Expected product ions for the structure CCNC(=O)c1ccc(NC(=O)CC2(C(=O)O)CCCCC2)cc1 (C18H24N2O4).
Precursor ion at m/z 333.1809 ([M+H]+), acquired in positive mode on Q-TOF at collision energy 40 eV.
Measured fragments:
peak 287.1767 I=180 C17H23N2O2+ | peak 191.0822 I=436 C10H11N2O2+ | peak 165.1032 I=262 C9H13N2O+ | peak 146.0240 I=201 C8H4NO2+ | peak 135.0917 I=214 C8H11N2+ | peak 120.0447 I=1000 C7H6NO+ | peak 94.0655 I=185 C6H8N+ | peak 81.0696 I=196 C6H9+
